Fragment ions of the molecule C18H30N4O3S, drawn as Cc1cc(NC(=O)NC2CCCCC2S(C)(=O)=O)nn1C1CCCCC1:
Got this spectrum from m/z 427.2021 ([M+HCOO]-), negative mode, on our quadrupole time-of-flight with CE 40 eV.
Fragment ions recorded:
202.0529:100[C8H12NO3S-] 78.9857:55[CH3O2S-] 221.1431:24 178.1323:8 159.0472:6[C7H11O2S-]
Ion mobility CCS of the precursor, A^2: 215.1
